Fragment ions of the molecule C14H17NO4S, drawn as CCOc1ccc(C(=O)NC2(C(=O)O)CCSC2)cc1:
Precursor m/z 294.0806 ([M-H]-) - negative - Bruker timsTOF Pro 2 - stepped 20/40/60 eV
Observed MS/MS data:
strong (>30%): 204.1028 [C12H14NO2-]
medium (5-30%): 106.0420 [C7H6O-] 134.0376 [C8H6O2-] 163.0762 294.0794 [C14H16NO4S-]
weak (<5%): 160.0401 [C9H6NO2-] 174.0554 [C10H8NO2-]
CCS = 176.2
